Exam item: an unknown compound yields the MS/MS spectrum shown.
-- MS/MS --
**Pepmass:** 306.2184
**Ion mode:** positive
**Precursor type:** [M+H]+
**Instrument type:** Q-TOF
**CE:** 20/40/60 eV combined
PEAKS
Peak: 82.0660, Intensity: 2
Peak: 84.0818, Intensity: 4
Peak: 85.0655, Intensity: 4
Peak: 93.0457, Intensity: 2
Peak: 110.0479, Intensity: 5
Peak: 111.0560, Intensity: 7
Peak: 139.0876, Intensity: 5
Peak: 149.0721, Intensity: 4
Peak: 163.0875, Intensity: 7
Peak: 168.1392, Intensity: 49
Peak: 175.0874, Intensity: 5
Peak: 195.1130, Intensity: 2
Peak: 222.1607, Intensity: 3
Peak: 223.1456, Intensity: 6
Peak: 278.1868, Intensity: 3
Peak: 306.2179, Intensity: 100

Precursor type [M+H]+; M(neutral) = 306.2184 - 1.0073 = 305.2111 Da.
For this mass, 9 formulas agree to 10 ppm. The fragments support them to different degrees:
C14H28FN3O3 -1.1 ppm, 55%
C17H27N3O2 +2.6 ppm, 100%
C15H32NO3P -2.8 ppm, 55%
C10H24FN9O +7.7 ppm, 78%
Best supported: C17H27N3O2, mass error +2.6 ppm, RDBE 6.
Subformula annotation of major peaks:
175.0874 C10H11N2O+, loss of C7H17NO
168.1392 C10H18NO+, loss of C7H10N2O
163.0875 C9H11N2O+, loss of C8H17NO
139.0876 C7H11N2O+, loss of C10H17NO
111.0560 C5H7N2O+, loss of C12H21NO
Fragment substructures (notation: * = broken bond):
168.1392 *C1CCN(C(=O)C(C)(C)C)CC1
139.0876 *Nc1cccnc1OCC
111.0560 *Nc1cccnc1O*
Identified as 1-{4-[(2-ethoxypyridin-3-yl)amino]piperidin-1-yl}-2,2-dimethylpropan-1-one (C17H27N3O2); SMILES: CCOc1ncccc1NC1CCN(C(=O)C(C)(C)C)CC1
